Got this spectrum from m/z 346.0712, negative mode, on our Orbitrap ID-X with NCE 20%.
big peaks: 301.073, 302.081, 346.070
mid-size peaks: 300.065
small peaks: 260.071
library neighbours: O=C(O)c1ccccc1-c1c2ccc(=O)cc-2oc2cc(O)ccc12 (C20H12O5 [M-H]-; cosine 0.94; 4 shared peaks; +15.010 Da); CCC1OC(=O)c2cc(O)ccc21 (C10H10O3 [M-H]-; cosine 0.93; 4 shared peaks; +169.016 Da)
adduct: [M-H]-
formula: C20H13NO5
class: Organoheterocyclic compounds > Benzopyrans > 1-benzopyrans
name: 5-Aminofluorescein
smiles: c1cc2c(cc1O)Oc1cc(O)ccc1C21OC(=O)c2cc(N)ccc21
